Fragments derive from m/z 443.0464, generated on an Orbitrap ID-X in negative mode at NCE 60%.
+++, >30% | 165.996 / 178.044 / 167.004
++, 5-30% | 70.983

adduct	[M-H]-
formula	C17H15F3N4O3S2
smiles	Cc1nnc2sc(C(=O)NCc3ccc(S(=O)(=O)C(F)(F)F)cc3)c(N)c2c1C
